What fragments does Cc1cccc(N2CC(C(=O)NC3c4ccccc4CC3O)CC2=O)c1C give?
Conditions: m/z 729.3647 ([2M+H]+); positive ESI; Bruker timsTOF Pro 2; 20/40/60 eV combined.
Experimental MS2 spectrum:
133.066|12 C9H9O+
134.097|17 C9H12N+
232.098|2 C13H14NO3+
233.129|39 C13H17N2O2+
365.187|100 C22H25N2O3+
